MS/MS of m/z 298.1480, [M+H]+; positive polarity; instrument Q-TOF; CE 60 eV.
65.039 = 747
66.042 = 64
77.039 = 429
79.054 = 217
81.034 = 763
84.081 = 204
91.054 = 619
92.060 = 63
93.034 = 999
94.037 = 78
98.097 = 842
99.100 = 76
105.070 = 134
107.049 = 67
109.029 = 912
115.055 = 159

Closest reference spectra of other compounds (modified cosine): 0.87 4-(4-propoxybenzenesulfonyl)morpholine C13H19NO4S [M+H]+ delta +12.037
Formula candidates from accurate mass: C8H23N7OS2 (+0.6 ppm), C12H24FNO4S (-1.0 ppm), C15H23NO3S (+2.9 ppm), C12H22ClF2N3O (-4.1 ppm), C13H20FN5S (-5.5 ppm); 19 CHNOPSFCl formulas within 10 ppm
Molecular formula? C15H23NO3S
Q: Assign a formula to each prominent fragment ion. 98.097 C6H12N+; 93.034 C6H5O+; 65.039 C5H5+
Anyone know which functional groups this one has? sulfonamide; benzene ring; piperidine
What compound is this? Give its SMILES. c1(OCCC)ccc(S(=O)(=O)N2CCC(C)CC2)cc1
